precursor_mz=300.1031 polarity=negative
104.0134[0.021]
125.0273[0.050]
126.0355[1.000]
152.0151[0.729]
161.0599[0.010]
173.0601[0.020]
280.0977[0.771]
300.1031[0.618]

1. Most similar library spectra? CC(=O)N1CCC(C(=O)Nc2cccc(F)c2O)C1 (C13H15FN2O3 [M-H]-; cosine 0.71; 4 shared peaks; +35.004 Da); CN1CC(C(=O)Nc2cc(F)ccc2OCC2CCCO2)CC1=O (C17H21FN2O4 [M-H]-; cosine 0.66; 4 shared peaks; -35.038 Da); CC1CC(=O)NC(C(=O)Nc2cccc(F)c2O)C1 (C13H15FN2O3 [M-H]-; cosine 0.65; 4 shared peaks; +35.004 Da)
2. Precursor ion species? [M-H]-
3. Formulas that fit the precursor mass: C12H25ClFNS2 (+0.9 ppm), C17H16FNO3 (-3.5 ppm), C11H22Cl2FN3O (-6.7 ppm); 42 CHNOPSFCl formulas within 10 ppm
4. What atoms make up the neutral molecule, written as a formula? C17H16FNO3
5. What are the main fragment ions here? 280.0977 C17H14NO3-, 152.0151 C7H3FNO2-, 126.0355 C6H5FNO-
6. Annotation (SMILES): Cc1cc2c(cc1C)C(C(=O)Nc1ccc(O)cc1F)CO2
7. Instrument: Bruker timsTOF Pro 2
8. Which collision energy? 20 eV
9. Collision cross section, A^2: 198.2
